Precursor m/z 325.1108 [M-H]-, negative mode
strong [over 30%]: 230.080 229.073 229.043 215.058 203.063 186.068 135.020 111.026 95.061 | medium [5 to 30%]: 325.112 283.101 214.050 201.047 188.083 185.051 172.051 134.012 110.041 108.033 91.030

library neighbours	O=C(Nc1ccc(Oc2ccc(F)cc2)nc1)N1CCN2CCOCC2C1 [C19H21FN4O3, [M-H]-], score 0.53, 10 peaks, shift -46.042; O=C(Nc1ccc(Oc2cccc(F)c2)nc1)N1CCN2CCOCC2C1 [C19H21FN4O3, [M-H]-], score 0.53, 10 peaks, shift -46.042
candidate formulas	C8H17F2N8O2P (+0.2 ppm), C17H15FN4O2 (+0.5 ppm), C14H24F2O2S2 (-1.5 ppm), C20H14N4O (+4.0 ppm), C12H15F5N4O (+4.5 ppm); 54 CHNOPSFCl formulas within 10 ppm
formula	C17H15FN4O2
precursor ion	C17H14FN4O2-
groups	amide; benzene ring; pyridine; pyrazole; aryl fluoride
smiles	Cc1c(C(=O)Nc2ccc(Oc3cccc(F)c3)nc2)cnn1C
instrument	Bruker timsTOF Pro 2
collision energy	40 eV
ccs	184.6
